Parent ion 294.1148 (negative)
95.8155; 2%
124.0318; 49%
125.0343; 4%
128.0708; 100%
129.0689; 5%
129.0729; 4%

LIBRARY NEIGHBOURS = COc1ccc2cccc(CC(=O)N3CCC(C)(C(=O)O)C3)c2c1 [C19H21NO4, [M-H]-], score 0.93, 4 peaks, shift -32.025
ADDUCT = [M-H]-
FORMULA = C15H18FNO4
SMILES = C1(C)(C(=O)O)CCN(C(=O)Cc2ccc(OC)c(F)c2)C1
INSTRUMENT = Bruker timsTOF Pro 2
COLLISION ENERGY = 60 eV
CCS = 176.3
